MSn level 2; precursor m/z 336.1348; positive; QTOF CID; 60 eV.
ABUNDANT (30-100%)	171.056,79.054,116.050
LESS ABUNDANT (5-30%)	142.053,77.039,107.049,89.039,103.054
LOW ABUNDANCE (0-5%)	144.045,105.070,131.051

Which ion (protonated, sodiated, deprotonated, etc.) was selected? [M+H]+
Which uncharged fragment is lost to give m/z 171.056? C9H11NO2
Which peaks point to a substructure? 77.039 = phenyl
Which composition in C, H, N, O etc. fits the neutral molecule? C19H17N3O3
Which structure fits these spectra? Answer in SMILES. n1(-c2ccccc2)ccc(C(=O)NC(CC(=O)O)c2ccccc2)n1
Identify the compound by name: 3-phenyl-3-[(1-phenyl-1H-pyrazol-3-yl)formamido]propanoic acid
